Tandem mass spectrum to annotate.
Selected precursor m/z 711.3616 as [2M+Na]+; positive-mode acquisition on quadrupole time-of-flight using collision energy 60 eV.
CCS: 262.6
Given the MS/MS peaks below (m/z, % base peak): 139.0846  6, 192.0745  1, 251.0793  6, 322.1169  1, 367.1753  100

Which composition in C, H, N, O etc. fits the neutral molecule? C18H24N4O3
Translate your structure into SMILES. CC(C)c1cccc(-n2cc(O)c(C(=O)NCCC(=O)N(C)C)n2)c1
